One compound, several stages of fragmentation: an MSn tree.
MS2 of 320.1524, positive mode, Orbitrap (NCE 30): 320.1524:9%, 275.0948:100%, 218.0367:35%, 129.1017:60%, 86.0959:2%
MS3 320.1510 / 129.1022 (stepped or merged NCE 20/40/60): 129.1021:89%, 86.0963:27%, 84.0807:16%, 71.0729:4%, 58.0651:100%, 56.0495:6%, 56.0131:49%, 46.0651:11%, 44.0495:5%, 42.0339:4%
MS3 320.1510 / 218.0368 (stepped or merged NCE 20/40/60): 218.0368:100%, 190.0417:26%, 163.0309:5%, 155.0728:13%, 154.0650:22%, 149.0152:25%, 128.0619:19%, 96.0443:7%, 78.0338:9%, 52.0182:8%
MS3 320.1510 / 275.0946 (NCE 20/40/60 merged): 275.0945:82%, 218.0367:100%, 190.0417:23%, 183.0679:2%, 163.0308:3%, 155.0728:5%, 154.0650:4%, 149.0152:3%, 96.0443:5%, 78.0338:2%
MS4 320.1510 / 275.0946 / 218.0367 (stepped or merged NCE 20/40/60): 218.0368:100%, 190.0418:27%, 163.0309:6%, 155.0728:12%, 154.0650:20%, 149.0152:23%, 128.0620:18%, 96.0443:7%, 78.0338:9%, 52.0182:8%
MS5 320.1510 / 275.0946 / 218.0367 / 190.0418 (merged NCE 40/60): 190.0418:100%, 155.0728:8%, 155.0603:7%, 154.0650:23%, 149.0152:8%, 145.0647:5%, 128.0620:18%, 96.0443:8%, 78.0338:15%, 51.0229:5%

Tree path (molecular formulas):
C17H23ClN3O+, minus C11H10ClN gives C6H13N2O+
C17H23ClN3O+, minus C5H14N2 gives C12H9ClNO+
C17H23ClN3O+, minus C2H7N gives C15H16ClN2O+, minus C3H7N gives C12H9ClNO+, minus CO gives C11H9ClN+
Adduct	[M+H]+
Formula	C17H22ClN3O
Smiles	CN(C)CCCNC(=O)c1cc(-c2ccc(Cl)cc2)cn1C
Name	4-(4-chlorophenyl)-N-[3-(dimethylamino)propyl]-1-methyl-1H-pyrrole-2-carboxamide
